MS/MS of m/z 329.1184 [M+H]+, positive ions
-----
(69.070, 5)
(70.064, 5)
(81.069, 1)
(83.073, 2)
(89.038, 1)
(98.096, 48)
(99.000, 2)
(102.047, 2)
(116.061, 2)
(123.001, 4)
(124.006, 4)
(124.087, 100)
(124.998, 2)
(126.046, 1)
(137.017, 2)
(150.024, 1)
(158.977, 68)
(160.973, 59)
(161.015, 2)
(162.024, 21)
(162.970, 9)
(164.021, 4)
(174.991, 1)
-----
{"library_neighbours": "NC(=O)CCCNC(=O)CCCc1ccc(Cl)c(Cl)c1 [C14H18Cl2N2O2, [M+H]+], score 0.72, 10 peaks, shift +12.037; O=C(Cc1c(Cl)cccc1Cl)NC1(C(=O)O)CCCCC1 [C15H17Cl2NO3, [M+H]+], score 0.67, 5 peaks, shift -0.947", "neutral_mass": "328.1109", "formula": "C16H22Cl2N2O", "name": "1-(4-amino-2-methylpiperidin-1-yl)-4-(3,4-dichlorophenyl)butan-1-one", "smiles": "CC1CC(N)CCN1C(=O)CCCc1ccc(Cl)c(Cl)c1", "instrument": "Bruker timsTOF Pro 2", "collision_energy": "60 eV", "ccs": "171.0"}
